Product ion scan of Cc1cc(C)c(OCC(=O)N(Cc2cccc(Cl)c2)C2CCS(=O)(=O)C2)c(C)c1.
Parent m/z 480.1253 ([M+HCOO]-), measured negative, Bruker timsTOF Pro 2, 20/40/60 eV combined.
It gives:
316.1107:100[C18H19ClNO2-] 135.0814:79[C9H11O-] 258.1048:7[C16H17ClN-]
